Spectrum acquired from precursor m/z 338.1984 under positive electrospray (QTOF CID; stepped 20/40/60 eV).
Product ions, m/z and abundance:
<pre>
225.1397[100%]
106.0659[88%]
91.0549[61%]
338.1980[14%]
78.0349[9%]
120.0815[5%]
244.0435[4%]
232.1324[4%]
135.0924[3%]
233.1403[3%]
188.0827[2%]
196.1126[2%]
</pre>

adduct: [M+H]+
precursor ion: C19H24N5O+
formula: C19H23N5O
name: 5-({benzyl[1-(pyridin-2-yl)ethyl]amino}methyl)-N,N-dimethyl-1,2,4-oxadiazol-3-amine
smiles: CC(c1ccccn1)N(Cc1ccccc1)Cc1nc(N(C)C)no1
